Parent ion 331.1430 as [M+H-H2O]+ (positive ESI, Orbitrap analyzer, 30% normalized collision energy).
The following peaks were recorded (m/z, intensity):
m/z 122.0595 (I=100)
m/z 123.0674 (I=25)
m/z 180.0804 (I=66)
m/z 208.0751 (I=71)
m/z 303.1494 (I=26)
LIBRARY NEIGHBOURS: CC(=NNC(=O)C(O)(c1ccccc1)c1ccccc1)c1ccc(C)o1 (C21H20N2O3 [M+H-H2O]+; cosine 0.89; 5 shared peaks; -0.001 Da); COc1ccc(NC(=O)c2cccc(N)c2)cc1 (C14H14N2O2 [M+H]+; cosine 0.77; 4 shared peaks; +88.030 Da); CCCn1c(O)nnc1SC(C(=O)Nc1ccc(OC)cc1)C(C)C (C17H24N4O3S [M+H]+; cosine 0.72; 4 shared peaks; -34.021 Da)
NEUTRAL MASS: 348.1474
FORMULA: C21H20N2O3
SMILES: CCOc1cccc(C=NNC(=O)COc2ccc3ccccc3c2)c1
